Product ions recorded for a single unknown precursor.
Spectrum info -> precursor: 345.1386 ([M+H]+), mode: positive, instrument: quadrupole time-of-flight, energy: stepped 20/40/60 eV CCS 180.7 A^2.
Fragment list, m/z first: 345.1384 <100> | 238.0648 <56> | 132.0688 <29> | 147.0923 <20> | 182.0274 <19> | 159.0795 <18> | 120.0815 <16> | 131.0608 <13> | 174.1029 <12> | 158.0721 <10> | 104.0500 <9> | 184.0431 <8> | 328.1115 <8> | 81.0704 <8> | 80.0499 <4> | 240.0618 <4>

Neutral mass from [M+H]+: 345.1386 - 1.0073 = 344.1313 Da.
Elemental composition C17H20N4O2S (+1.8 ppm, RDBE 10), picked from 72 formulas within 10 ppm.
Main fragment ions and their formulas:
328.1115 C17H18N3O2S+, loss of ammonia (H3N)
238.0648 C10H12N3O2S+, loss of C7H9N
174.1029 C10H12N3+, loss of C7H9NO2S
158.0721 C9H8N3+, loss of C8H13NO2S
147.0923 C9H11N2+, loss of C8H10N2O2S
132.0688 C8H8N2+, loss of C9H13N2O2S
131.0608 C8H7N2+, loss of C9H14N2O2S
104.0500 C7H6N+, loss of C10H15N3O2S
81.0704 C6H9+, loss of C11H12N4O2S
Spectrum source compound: CS(=O)(=O)c1ccccc1-n1cc(NC2CCCC(C#N)C2)cn1, C17H20N4O2S.
